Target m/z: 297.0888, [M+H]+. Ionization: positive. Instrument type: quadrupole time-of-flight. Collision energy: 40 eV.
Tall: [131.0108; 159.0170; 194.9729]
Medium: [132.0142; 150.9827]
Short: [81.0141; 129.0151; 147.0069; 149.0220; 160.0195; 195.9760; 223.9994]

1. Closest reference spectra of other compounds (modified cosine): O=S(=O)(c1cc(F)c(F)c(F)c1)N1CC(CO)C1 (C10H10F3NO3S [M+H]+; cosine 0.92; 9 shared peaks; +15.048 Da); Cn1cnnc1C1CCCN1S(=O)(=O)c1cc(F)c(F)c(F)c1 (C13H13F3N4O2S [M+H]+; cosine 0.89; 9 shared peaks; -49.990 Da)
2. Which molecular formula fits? C11H15F3N2O2S
3. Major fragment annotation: 194.9729 C6H2F3O2S+; 150.9827 C5H2F3S+; 131.0108 C6H2F3+
4. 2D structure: CCCC(N)CNS(=O)(=O)c1cc(F)c(F)c(F)c1
